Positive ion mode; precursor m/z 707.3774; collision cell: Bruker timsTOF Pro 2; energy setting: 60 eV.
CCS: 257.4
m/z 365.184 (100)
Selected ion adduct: [2M+Na]+
Write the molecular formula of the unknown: C20H26N2O3
Product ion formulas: 365.184 C20H26N2NaO3+
